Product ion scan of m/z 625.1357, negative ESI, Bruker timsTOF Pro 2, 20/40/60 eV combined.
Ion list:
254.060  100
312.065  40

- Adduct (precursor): [2M-H]-
- Which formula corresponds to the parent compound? C14H16ClNO5
- Exercise: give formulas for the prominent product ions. 312.065 C14H15ClNO5-; 254.060 C12H13ClNO3-
- Calc. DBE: 7
- Inferred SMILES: O=C(O)COc1ccc(NC(=O)C2CCOCC2)cc1Cl
- Any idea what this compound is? 2-[2-chloro-4-(oxane-4-amido)phenoxy]acetic acid
